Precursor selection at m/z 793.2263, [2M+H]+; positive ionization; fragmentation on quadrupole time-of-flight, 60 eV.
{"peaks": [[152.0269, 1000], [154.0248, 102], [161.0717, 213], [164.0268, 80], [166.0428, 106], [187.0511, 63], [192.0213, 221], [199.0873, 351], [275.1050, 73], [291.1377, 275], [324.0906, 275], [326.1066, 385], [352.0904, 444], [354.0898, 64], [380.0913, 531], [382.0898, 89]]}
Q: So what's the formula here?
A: C19H17ClN6O2
Q: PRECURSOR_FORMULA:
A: C38H35Cl2N12O4+
Q: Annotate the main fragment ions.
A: 380.0913 C19H15ClN5O2+, 161.0717 C9H9N2O+
Q: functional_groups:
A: amide; urea; benzene ring; aryl chloride
Q: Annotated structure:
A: Cc1c(C(=O)Nc2ccc3c(c2)N(C(N)=O)CC3)nnn1-c1ccccc1Cl
